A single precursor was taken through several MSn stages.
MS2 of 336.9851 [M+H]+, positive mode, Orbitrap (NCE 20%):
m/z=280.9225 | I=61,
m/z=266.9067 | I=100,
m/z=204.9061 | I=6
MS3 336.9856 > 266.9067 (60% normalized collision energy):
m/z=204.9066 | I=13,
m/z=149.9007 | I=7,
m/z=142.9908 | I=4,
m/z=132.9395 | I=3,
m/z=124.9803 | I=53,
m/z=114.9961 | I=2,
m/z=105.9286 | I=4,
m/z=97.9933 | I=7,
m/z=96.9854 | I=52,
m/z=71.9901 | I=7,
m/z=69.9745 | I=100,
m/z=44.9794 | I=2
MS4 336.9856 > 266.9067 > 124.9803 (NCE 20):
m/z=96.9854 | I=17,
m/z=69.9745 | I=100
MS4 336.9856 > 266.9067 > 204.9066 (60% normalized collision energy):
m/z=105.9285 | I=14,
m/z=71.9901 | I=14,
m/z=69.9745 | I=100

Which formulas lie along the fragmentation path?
C10H14BrN2O4S+ -(C5H10)-> C5H4BrN2O4S+ -(CH3BrO3)-> C4HN2OS+
C10H14BrN2O4S+ -(C5H10)-> C5H4BrN2O4S+ -(CH2O3)-> C4H2BrN2OS+
From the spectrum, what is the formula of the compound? C10H13BrN2O4S
Class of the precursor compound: Organoheterocyclic compounds > Azoles > Thiazoles
Resolved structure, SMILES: COC(=O)c1nc(NC(=O)OC(C)(C)C)sc1Br
